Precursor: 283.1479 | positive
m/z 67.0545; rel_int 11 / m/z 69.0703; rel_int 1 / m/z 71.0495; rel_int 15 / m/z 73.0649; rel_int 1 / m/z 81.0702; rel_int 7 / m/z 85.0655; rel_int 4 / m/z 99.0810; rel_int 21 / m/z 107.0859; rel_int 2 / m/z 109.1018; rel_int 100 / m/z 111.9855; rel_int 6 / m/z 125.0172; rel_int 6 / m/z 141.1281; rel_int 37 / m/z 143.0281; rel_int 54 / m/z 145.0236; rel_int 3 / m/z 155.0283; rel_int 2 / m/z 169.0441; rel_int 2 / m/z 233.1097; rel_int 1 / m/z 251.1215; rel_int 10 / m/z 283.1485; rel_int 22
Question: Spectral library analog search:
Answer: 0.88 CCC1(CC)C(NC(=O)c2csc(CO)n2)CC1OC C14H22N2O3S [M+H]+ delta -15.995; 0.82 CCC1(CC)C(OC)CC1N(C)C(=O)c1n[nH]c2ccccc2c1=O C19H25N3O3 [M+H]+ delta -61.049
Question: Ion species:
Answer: [M+H]+
Question: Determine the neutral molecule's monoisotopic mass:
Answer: 282.1402
Question: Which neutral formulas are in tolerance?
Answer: C12H16F2N6 (+0.6 ppm), C22H18 (-0.8 ppm), C14H22N2O2S (+1.5 ppm), C19H19FO (-4.9 ppm); 22 CHNOPSFCl formulas within 10 ppm
Question: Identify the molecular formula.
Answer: C14H22N2O2S
Question: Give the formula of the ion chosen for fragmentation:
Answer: C14H23N2O2S+
Question: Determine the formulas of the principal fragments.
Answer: 251.1215 C13H19N2OS+, 143.0281 C5H7N2OS+, 141.1281 C9H17O+, 109.1018 C8H13+, 99.0810 C6H11O+, 81.0702 C6H9+, 71.0495 C4H7O+, 67.0545 C5H7+
Question: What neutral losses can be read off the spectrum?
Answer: CH4O (methanol) to 251.1215
Question: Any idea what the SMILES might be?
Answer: CCC1(CC)C(OC)CC1N(C)C(=O)c1cscn1
Question: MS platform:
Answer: Bruker timsTOF Pro 2
Question: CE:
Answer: 20 eV
Question: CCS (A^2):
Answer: 162.7
